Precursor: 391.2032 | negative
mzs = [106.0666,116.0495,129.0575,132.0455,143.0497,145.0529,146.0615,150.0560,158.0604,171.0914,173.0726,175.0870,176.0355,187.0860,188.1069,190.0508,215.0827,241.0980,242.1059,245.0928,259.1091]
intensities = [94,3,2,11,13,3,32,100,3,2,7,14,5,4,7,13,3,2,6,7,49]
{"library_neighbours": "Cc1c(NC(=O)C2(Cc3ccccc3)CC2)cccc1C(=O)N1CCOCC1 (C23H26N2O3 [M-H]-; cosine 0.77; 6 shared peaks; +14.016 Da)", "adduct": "[M-H]-", "candidate_formulas": "C24H28N2O3 (+1.2 ppm), C20H32F3O2P (+3.3 ppm), C21H38Cl2S (+8.5 ppm), C21H30ClFN4 (-9.8 ppm); 64 CHNOPSFCl formulas within 10 ppm", "formula": "C24H28N2O3", "precursor_ion": "C24H27N2O3-", "smiles": "Cc1c(NC(=O)CC2CCCc3ccccc32)cccc1C(=O)N1CCOCC1", "name": "N-[2-methyl-3-(morpholine-4-carbonyl)phenyl]-2-(1,2,3,4-tetrahydronaphthalen-1-yl)acetamide", "instrument": "Bruker timsTOF Pro 2", "collision_energy": "60 eV", "ccs": "205.4"}
